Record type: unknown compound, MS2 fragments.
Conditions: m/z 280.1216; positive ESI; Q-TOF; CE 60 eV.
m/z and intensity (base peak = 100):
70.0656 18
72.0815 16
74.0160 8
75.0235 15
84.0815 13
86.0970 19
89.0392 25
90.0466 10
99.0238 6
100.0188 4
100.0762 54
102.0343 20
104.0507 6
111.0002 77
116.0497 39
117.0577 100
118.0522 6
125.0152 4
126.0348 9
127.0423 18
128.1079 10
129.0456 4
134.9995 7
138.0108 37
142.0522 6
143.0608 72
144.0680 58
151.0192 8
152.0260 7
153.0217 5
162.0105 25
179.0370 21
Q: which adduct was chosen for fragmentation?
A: [M+H]+
Q: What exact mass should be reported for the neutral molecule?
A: 279.1138
Q: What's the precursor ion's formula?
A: C14H19ClN3O+
Q: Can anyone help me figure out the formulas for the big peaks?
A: 143.0608 C9H7N2+; 117.0577 C8H7N+; 111.0002 C6H4Cl+
Q: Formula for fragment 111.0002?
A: C6H4Cl+
Q: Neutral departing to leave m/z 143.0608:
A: C5H12ClNO
Q: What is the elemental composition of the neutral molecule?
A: C14H18ClN3O
Q: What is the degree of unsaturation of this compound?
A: 7
Q: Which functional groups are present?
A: tertiary amine, aniline nitrogen, nitrile, benzene ring, aryl chloride
Q: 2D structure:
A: N#Cc1ccc(Cl)cc1NCCN1CCCOCC1
